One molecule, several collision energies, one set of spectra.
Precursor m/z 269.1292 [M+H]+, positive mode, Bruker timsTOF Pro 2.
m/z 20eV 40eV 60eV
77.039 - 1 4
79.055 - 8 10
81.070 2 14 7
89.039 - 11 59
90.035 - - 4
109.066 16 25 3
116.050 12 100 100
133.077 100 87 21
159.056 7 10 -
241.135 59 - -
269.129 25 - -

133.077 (C8H9N2+) rules the low-energy spectrum, and 116.050 (C8H6N+) rules the high-energy one.
{"fragments": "241.135 C15H17N2O+; 133.077 C8H9N2+; 116.050 C8H6N+; 109.066 C7H9O+; 89.039 C7H5+; 81.070 C6H9+; 79.055 C6H7+", "formula": "C16H16N2O2", "smiles": "C1CCCC12CC(=O)N(Cc1ccccc1C#N)C2=O"}
